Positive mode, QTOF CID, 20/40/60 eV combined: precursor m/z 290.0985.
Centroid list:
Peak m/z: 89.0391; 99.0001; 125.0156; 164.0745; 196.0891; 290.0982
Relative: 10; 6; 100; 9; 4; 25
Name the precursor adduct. [M+H]+
What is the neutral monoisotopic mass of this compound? 289.0903
Precursor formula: C13H21ClNO2S+
Which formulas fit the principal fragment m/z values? 196.0891 C11H15ClN+; 164.0745 C6H14NO2S+; 125.0156 C7H6Cl+; 89.0391 C7H5+
The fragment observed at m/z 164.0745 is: C6H14NO2S+
Neutral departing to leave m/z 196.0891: C2H6O2S
Which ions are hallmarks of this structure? 125.0156 = chlorobenzyl
Provide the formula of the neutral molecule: C13H20ClNO2S
Degrees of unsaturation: 4
Groups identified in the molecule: tertiary amine; benzene ring; aryl chloride
Suggested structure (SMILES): CCN(Cc1ccccc1Cl)C(C)CS(C)(=O)=O
